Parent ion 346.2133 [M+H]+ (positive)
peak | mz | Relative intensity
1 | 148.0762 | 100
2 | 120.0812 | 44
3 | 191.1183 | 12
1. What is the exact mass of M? 345.2052
2. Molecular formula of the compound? C19H27N3O3
3. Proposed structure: CNC(=O)c1ccc(CN(C)CC(=O)N2CCOCC2C2CC2)cc1
4. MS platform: Bruker timsTOF Pro 2
5. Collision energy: 40 eV
6. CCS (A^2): 186.7
